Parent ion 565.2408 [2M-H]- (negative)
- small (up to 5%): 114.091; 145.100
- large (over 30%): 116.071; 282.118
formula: C14H21NO3S
fragments: 282.118 C14H20NO3S-; 116.071 C5H10NO2-; 114.091 C6H12NO-
smiles: Cc1ccc(CCCC(=O)NC(C(=O)O)C(C)C)s1
instrument: Bruker timsTOF Pro 2
collision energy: stepped 20/40/60 eV
ccs: 238.9
